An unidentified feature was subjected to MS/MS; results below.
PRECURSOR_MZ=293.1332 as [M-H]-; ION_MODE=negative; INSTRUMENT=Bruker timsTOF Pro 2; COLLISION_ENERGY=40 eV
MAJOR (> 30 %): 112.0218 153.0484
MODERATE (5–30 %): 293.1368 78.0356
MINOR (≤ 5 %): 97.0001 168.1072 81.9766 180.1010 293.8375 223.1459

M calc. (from [M-H]-): 293.1332 + 1.0073 = 294.1405 Da
Exam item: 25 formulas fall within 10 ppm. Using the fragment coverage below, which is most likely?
C15H22N2O2S +0.9 ppm, 98%
C12H23FN2O3S -2.9 ppm, 98%
C13H21F3N2S +9.3 ppm, 98%
The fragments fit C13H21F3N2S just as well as C15H22N2O2S, but the true formula is C15H22N2O2S (+0.9 ppm, RDBE 6).
Interpretation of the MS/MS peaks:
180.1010 C10H14NO2-, loss of C5H7NS
153.0484 C7H9N2S-, loss of C8H12O2
112.0218 C5H6NS-, loss of C10H15NO2
97.0001 C4H3NS-, loss of C11H18NO2
78.0356 C5H4N-, loss of C10H17NO2S
Which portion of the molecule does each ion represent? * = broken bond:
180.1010 *CN1CC(C(=O)O)C2(CCCC2)C1
112.0218 *c1nc(C)c(C)s1
Confirmed: Cc1nc(CN2CC(C(=O)O)C3(CCCC3)C2)sc1C (C15H22N2O2S).
